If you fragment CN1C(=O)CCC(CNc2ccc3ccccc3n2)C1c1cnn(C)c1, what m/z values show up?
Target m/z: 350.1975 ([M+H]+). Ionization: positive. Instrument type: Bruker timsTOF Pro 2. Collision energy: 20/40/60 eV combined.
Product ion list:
dominant (>30%): 128.050 157.077. intermediate (5-30%): 133.077 194.129 206.130 350.198. minor (<5%): 121.077 319.156.
Collision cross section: 183.3
